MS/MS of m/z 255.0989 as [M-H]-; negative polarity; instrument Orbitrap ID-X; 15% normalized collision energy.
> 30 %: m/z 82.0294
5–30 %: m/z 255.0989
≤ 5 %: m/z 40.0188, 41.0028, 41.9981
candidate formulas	C10H22FO2PS (-0.2 ppm), C7H12F4N6 (+0.9 ppm), C11H16N2O5 (+1.0 ppm), C8H17FN2O6 (-3.5 ppm); 11 CHNOPSFCl formulas within 5 ppm
formula	C11H16N2O5
diagnostic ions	41.9981 = cyanate
groups	carboxylic acid, amide, methoxy
smiles	CC(COC)(CC(=O)O)NC(=O)c1cc(C)on1
